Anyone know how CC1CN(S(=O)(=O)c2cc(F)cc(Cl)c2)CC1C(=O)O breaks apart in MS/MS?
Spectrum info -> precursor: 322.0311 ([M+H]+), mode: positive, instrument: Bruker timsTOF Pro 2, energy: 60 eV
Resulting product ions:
74.016: I = 0.03 | 94.021: I = 0.04 [C6H3F+] |
94.024: I = 0.03 | 95.026: I = 0.04 |
108.984: I = 0.31 [C6H2Cl+] | 128.072: I = 0.02 [C6H10NO2+] |
128.991: I = 1.00 [C6H3ClF+] | 156.996: I = 0.08
CCS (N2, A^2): 164.3
